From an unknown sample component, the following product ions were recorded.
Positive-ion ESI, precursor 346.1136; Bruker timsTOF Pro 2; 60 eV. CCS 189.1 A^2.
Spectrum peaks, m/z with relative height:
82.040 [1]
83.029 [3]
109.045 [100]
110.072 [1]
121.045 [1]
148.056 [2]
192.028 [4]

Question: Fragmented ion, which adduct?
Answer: [M+H]+
Question: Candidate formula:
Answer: C16H16FN5OS
Question: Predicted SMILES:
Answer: CCn1cnnc1CNC(=O)c1cnc(Cc2ccc(F)cc2)s1
